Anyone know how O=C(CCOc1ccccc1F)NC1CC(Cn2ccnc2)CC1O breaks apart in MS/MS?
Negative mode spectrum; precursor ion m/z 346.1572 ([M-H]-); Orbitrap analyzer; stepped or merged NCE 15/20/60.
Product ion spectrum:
strong (>30%): 111.0246 [C6H4FO-]
medium (5-30%): 346.1559 [C18H21FN3O3-] 234.1238 [C12H16N3O2-]
weak (<5%): 91.0186 [C6H3O-]
